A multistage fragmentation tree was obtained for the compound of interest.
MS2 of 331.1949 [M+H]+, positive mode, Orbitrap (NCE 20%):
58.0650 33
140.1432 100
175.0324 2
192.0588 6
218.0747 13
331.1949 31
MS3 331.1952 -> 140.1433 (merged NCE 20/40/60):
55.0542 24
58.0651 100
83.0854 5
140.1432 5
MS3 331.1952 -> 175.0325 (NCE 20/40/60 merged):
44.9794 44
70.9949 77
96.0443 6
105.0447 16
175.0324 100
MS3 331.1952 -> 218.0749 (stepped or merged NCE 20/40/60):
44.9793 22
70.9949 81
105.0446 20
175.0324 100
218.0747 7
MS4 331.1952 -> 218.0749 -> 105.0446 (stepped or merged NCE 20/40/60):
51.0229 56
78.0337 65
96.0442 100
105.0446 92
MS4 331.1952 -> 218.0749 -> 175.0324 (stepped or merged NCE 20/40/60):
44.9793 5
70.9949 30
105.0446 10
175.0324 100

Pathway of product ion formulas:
C18H27N4S+ -(C9H9N3S)-> C9H18N+
C18H27N4S+ -(C9H20N2)-> C9H7N2S+
C18H27N4S+ -(C7H15N)-> C11H12N3S+ -(C2H5N)-> C9H7N2S+
1. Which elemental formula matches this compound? C18H26N4S
2. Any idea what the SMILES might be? CC1(C)CC(NCc2csc(-c3ccccn3)n2)CC(C)(C)N1
3. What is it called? 2,2,6,6-tetramethyl-N-{[2-(pyridin-2-yl)-1,3-thiazol-4-yl]methyl}piperidin-4-amine
